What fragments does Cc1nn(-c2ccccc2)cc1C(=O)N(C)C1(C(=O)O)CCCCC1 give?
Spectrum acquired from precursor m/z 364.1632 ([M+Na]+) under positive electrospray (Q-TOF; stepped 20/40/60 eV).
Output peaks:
**over 30%** 112.1126, 134.0945, 225.0640, 238.0957, 364.1643
**up to 5%** 185.0707
CCS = 197.8
